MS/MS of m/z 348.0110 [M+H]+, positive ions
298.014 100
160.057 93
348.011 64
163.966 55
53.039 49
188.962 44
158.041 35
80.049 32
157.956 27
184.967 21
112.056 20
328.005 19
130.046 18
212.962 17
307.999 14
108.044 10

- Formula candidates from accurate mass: C13H9Cl2F2N3O2 (-0.8 ppm), C14H9N3O4S2 (+0.8 ppm), C10H10Cl2F3N3O3 (-4.1 ppm); 54 CHNOPSFCl formulas within 5 ppm
- Identify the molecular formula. C13H9Cl2F2N3O2
- What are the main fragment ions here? 298.014 C12H10Cl2N3O2+; 188.962 C6H3Cl2N2O+; 160.057 C7H8F2NO+
- Rings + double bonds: 9
- Output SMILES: O=C(Nc1ncc(Cl)cc1Cl)c1oc(C2CC2)nc1C(F)F
- MS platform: Orbitrap ID-X
- Which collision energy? NCE 20/30/60 merged
